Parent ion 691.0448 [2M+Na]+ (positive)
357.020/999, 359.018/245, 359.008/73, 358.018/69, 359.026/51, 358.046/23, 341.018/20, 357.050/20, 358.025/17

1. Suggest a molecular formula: C14H11ClN4O2S
2. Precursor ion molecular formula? C28H22Cl2N8NaO4S2+
3. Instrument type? Bruker timsTOF Pro 2
4. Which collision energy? 20 eV
5. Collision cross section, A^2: 244.1
